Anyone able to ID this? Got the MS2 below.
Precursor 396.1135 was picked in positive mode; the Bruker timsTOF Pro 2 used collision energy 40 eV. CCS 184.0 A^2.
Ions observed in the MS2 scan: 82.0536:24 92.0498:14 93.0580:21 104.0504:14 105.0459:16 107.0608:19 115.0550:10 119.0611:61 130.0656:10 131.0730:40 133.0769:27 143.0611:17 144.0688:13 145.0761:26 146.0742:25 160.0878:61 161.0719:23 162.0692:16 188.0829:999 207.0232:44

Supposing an [M+H]+ ion, M works out to 396.1135 - 1.0073 = 395.1062 Da.
Elemental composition C19H17N5O3S (+2.6 ppm, RDBE 14), picked from 164 formulas within 10 ppm.
What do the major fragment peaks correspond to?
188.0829 C10H10N3O+, loss of C9H8N2O2S
160.0878 C9H10N3+, loss of C10H8N2O3S
Fragment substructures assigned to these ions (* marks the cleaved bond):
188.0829 *Nc1ccc(Oc2cc(C)[nH]n2)cc1
Result: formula C19H17N5O3S, SMILES Cc1cc(Oc2ccc(NS(=O)(=O)c3cnn(-c4ccccc4)c3)cc2)n[nH]1
